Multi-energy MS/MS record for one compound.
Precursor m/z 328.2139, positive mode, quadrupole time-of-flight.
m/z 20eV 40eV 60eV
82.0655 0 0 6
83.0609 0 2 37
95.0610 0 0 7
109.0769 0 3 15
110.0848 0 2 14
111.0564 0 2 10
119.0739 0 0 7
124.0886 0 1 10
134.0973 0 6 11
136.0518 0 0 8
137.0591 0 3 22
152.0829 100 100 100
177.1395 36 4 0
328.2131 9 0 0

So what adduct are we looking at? [M+H]+
Give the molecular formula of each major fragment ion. 177.1395 C11H17N2+; 152.0829 C7H10N3O+; 137.0591 C6H7N3O+; 134.0973 C9H12N+; 124.0886 C6H10N3+; 110.0848 C6H10N2+; 109.0769 C6H9N2+; 83.0609 C4H7N2+
Formula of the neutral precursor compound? C18H25N5O
Any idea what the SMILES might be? Cc1ccccc1N1CCN(C(=O)Nc2c(C)nn(C)c2C)CC1
Any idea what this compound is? 4-(2-methylphenyl)-N-(1,3,5-trimethyl-1H-pyrazol-4-yl)piperazine-1-carboxamide
